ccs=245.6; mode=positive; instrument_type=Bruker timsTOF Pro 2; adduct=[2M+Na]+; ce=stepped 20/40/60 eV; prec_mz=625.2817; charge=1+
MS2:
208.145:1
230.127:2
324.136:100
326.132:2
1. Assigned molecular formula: C13H23N3O3S
2. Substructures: amide, sulfone, pyrazole
3. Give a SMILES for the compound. O=C(NC(C)CS(=O)(=O)CC)c1cc(CC(C)C)n[nH]1
4. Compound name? N-[1-(ethanesulfonyl)propan-2-yl]-3-(2-methylpropyl)-1H-pyrazole-5-carboxamide
